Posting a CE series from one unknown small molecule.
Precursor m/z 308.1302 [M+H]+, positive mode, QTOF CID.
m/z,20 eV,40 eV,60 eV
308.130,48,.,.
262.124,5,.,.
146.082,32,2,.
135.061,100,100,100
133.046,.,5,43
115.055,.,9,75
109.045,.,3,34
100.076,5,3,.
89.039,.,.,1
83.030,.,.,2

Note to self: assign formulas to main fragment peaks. 146.082 C6H12NO3+, 135.061 C9H8F+, 133.046 C9H6F+, 115.055 C9H7+, 109.045 C7H6F+
Molecular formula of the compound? C16H18FNO4
Canonical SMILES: CC1CN(C(=O)C2CCc3cc(F)ccc32)CC(C(=O)O)O1
Compound: rac-(2R,6R)-4-(5-fluoro-2,3-dihydro-1H-indene-1-carbonyl)-6-methylmorpholine-2-carboxylic acid
